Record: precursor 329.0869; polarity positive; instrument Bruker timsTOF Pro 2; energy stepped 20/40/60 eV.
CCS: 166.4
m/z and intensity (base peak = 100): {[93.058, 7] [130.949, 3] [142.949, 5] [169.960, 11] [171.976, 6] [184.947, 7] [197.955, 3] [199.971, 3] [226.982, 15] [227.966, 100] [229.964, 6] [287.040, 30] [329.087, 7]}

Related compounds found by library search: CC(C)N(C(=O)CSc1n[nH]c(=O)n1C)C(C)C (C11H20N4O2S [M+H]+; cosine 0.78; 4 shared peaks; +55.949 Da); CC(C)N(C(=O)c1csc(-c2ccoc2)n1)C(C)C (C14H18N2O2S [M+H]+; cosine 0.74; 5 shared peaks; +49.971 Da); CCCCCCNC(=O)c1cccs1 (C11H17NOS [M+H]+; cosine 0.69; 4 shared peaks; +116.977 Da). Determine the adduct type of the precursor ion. [M+H]+. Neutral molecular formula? C14H21BrN2O2. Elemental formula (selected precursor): C14H22BrN2O2+. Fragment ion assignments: 287.040 C11H16BrN2O2+; 227.966 C8H7BrNO2+; 226.982 C8H8BrN2O+; 184.947 C6H4BrNO+; 169.960 C6H5BrN+. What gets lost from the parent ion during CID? C3H6 (propene) to 287.040. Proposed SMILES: Cc1c(Br)cc(C(=O)N(C(C)C)C(C)C)c(=O)n1C.
